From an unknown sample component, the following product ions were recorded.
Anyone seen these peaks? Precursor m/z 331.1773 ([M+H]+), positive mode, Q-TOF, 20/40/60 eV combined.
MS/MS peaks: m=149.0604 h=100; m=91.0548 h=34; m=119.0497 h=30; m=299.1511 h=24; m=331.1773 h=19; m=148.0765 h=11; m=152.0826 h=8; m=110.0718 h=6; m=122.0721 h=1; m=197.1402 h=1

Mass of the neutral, [M+H]+ basis: 331.1773 - 1.0073 = 330.1700 Da
Even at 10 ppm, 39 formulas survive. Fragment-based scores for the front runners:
C10H22N10OS +0.4 ppm, 100%
C14H23FN4O4 -0.9 ppm, 100%
C17H22N4O3 +2.5 ppm, 100%
Tie-break: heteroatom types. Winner C17H22N4O3 (+2.5 ppm, RDBE 9); runner-up C10H22N10OS needs more element kinds.
Fragment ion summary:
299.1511 C16H19N4O2+, loss of methanol (CH4O)
152.0826 C7H10N3O+, loss of C10H13NO2
149.0604 C9H9O2+, loss of C8H14N4O
148.0765 C9H10NO+, loss of C8H13N3O2
119.0497 C8H7O+, loss of C9H16N4O2
110.0718 C5H8N3+, loss of C12H15NO3
91.0548 C7H7+, loss of C10H16N4O3; benzyl/tropylium
Matched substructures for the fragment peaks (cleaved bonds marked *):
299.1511 *Cc1ccccc1C(=O)N(C)CC1OCCC1c1ncn[nH]1
152.0826 *CC1OCCC1c1ncn[nH]1
149.0604 *C(=O)c1ccccc1COC
119.0497 *c1ccccc1COC
Taken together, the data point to 2-(methoxymethyl)-N-methyl-N-{[(2S,3S)-3-(1H-1,2,4-triazol-5-yl)oxolan-2-yl]methyl}benzamide (C17H22N4O3; O=C(c1ccccc1COC)N(C)CC1OCCC1c1ncn[nH]1).
